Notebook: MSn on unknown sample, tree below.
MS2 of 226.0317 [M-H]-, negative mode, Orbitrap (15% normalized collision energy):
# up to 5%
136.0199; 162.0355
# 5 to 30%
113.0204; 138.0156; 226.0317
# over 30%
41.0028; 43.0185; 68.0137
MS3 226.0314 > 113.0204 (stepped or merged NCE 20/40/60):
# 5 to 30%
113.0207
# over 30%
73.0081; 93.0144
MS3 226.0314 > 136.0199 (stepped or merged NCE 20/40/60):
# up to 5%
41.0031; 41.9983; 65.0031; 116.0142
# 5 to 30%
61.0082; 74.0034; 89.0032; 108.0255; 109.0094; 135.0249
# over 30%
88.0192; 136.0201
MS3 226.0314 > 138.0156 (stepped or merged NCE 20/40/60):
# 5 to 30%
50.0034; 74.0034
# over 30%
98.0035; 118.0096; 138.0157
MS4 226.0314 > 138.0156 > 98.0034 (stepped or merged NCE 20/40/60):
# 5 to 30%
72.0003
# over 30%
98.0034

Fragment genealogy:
C10H6F2NO3- -(C4H3NO3)-> C6H3F2-
C10H6F2NO3- -(C3H3FO2)-> C7H3FNO-
C10H6F2NO3- -(C3H4O3)-> C7H2F2N- -(F2H2)-> C7N-
Question: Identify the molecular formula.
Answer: C10H7F2NO3
Question: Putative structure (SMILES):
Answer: c1(F)ccc(F)cc1C1=NOC(C(=O)O)C1
